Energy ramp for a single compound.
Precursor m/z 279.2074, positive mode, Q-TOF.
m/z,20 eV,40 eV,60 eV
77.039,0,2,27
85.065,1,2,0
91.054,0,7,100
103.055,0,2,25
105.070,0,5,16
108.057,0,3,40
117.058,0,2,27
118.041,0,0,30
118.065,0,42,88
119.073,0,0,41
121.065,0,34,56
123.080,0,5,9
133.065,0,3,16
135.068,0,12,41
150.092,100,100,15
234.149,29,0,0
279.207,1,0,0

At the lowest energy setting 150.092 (C9H12NO+) is the base peak; at the highest, 91.054 (C7H7+) is.
- What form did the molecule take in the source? [M+H]+
- Fragment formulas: 234.149 C14H20NO2+; 150.092 C9H12NO+; 133.065 C9H9O+; 121.065 C8H9O+; 119.073 C8H9N+; 118.065 C8H8N+; 118.041 C8H6O+; 108.057 C7H8O+
- What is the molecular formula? C16H26N2O2
- Class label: Phenol ethers
- Which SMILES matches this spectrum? CCCCC(=O)NCC(c1ccccc1OC)N(C)C
